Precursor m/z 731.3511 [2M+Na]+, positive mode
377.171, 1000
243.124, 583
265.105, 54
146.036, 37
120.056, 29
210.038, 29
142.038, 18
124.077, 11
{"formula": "C18H22N6O2", "precursor_ion": "C36H44N12NaO4+", "smiles": "CC(C)c1nc(C2CCCCCN2C(=O)c2nccn3ccnc23)no1", "instrument": "Bruker timsTOF Pro 2", "collision_energy": "60 eV", "ccs": "263.0"}
